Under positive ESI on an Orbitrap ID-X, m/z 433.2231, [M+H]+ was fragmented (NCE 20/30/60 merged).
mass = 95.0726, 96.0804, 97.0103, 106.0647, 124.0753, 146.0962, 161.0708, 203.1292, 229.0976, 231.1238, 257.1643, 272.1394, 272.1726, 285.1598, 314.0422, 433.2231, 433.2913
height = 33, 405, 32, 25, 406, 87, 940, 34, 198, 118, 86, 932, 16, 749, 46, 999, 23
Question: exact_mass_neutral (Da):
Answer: 432.2161
Question: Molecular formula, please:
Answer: C25H28N4O3
Question: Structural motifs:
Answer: amide; methoxy; tertiary amine; benzene ring; piperidine
Question: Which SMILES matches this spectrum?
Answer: N(C(=O)CN1CCC(c2nc(-c3ccc(OC)cc3)no2)CC1)c1ccc2c(c1)CCC2
